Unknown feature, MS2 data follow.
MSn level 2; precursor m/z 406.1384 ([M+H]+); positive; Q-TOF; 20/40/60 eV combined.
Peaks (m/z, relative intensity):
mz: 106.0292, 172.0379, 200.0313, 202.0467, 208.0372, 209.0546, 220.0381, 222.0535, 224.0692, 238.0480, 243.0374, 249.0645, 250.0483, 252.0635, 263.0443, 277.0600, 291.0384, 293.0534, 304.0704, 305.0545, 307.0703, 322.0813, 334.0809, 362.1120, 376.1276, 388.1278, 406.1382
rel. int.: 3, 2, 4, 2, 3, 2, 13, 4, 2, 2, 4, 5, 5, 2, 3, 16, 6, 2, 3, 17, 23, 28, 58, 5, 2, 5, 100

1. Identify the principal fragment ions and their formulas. 334.0809 C16H11F3N3O2+, 322.0813 C15H11F3N3O2+, 307.0703 C15H10F3N2O2+
2. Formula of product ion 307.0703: C15H10F3N2O2+
3. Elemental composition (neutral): C20H18F3N3O3
4. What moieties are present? amide; alcohol; benzene ring; pyridine; trifluoromethyl
5. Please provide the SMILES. C1(C(C)O)CN(C(=O)c2cc(-c3cccc(C(F)(F)F)c3)nc3onc(C)c23)C1
